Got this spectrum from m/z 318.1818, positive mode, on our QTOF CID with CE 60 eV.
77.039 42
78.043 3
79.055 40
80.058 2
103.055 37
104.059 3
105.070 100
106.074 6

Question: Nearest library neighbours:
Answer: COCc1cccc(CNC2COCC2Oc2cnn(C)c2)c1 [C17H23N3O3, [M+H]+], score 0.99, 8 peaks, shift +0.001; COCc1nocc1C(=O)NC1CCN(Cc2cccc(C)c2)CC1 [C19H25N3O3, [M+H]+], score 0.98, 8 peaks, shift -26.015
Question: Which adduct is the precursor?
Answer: [M+H]+
Question: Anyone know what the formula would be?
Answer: C17H23N3O3
Question: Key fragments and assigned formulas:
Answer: 105.070 C8H9+, 103.055 C8H7+, 79.055 C6H7+, 77.039 C6H5+
Question: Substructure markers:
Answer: 77.039 = phenyl
Question: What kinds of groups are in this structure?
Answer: alcohol; methoxy; tertiary amine; benzene ring; pyrrolidine; pyrazole
Question: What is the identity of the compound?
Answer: (3R,4R)-1-{[3-(methoxymethyl)phenyl]methyl}-4-[(1-methyl-1H-pyrazol-4-yl)oxy]pyrrolidin-3-ol
Question: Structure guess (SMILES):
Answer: COCc1cccc(CN2CC(O)C(Oc3cnn(C)c3)C2)c1
